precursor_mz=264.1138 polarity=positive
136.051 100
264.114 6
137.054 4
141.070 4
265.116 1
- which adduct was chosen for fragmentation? [M+H]+
- Best-fit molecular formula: C16H13N3O
- Fragment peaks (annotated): 141.070 C11H9+; 136.051 C6H6N3O+
- What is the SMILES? CNc1oc(Cc2cccc3ccccc23)nc1C#N
- Which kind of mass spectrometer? Bruker timsTOF Pro 2
- Collision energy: 20 eV
